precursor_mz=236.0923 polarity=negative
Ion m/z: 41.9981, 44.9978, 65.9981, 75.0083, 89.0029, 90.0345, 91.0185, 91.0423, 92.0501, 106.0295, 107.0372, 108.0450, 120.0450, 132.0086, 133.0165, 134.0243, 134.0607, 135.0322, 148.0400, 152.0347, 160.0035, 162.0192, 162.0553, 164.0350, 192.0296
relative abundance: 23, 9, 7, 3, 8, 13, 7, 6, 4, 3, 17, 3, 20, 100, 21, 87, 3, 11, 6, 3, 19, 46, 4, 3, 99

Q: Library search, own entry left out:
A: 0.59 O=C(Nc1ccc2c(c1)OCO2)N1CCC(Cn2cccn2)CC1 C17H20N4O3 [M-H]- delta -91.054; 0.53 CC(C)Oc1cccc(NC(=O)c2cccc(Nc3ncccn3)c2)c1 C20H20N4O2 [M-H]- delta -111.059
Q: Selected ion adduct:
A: [M-H]-
Q: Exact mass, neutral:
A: 237.1001
Q: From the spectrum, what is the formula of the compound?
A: C12H15NO4
Q: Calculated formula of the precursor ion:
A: C12H14NO4-
Q: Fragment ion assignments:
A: 192.0296 C9H6NO4-; 162.0192 C8H4NO3-; 148.0400 C8H6NO2-; 135.0322 C7H5NO2-; 134.0243 C7H4NO2-; 120.0450 C7H6NO-; 44.9978 CHO2-; 41.9981 CNO-
Q: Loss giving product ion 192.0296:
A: C3H8
Q: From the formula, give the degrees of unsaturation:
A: 6
Q: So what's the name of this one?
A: Ethopabate
Q: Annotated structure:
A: c1(OCC)cc(NC(C)=O)ccc1C(=O)OC
Q: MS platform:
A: Orbitrap ID-X
Q: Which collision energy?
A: 60% (normalized)
